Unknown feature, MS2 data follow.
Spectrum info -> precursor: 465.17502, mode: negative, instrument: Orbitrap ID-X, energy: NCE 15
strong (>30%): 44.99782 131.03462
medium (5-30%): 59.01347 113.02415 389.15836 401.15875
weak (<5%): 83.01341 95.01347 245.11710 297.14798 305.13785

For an [M+HCOO]- ion, the uncharged species has mass 465.17502 - 44.9982 = 420.1768 Da.
Considering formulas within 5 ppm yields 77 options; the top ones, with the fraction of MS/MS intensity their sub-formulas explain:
C19H20N10O2 -0.6 ppm, 96%
C20H27F3O6 +2.0 ppm, 96%
C16H29FN6O2S2 -2.2 ppm, 100%
C22H27F2N2O2P -2.4 ppm, 99%
C22H28O8 -3.8 ppm, 100%
Result: C22H28O8 (-3.8 ppm, RDBE 9). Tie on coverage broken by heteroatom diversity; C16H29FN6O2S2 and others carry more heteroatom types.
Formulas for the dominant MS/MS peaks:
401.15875 C22H25O7-, loss of CH4O3
389.15836 C21H25O7-, loss of C2H4O3
131.03462 C5H7O4-, loss of C18H22O6
113.02415 C5H5O3-, loss of C18H24O7
83.01341 C4H3O2-, loss of C19H26O8
59.01347 C2H3O2-, loss of C21H26O8; acetate or sugar cross-ring ion
44.99782 CHO2-, loss of C22H28O8
Portions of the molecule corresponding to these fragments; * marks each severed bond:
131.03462 *OC(=O)C(=CCO)CO
113.02415 *C(=O)C(=CCO)CO
59.01347 *OC(C)=O
Chemical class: Lipids and lipid-like molecules > Prenol lipids
In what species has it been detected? Schkuhria pinnata, Eupatorium cannabinum, Eupatorium glehnii, among others
The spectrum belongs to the C22H28O8 compound CC1=CCC(OC(C)=O)C(C)=CC2OC(=O)C(=C)C2C(OC(=O)C(=CCO)CO)C1.
